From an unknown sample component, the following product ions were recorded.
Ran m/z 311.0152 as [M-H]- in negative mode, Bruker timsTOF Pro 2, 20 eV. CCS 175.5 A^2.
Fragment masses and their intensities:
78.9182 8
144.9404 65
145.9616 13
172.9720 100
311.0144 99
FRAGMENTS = 172.9720 C5H6BrN2-, 144.9404 C3H2BrN2-, 78.9182 Br-
FORMULA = C11H13BrN4O2
RDBE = 7
SMILES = CCc1cnc(NC(=O)c2c(Br)cnn2CC)o1
NAME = 4-bromo-1-ethyl-N-(5-ethyl-1,3-oxazol-2-yl)-1H-pyrazole-5-carboxamide
